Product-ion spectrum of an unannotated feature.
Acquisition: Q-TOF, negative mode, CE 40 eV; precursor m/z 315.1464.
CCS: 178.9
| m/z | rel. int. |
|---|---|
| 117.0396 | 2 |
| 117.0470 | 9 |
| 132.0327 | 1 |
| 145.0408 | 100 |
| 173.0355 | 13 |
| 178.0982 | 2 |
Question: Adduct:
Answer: [M-H]-
Question: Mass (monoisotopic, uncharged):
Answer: 316.1535
Question: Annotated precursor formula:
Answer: C16H19N4O3-
Question: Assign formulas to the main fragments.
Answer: 173.0355 C9H5N2O2-; 145.0408 C8H5N2O-; 117.0470 C7H5N2-
Question: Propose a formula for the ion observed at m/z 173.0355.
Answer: C9H5N2O2-
Question: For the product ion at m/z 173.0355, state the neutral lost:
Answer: C7H14N2O
Question: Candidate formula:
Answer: C16H20N4O3
Question: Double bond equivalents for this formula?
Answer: 9
Question: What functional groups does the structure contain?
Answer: amide, benzene ring, pyrrolidine, imidazole
Question: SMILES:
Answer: C(C(=O)N1CCCC1C(=O)N(C)C)n1c(=O)[nH]c2ccccc21
Question: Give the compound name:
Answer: N,N-dimethyl-1-[2-(2-oxo-2,3-dihydro-1H-1,3-benzodiazol-1-yl)acetyl]pyrrolidine-2-carboxamide
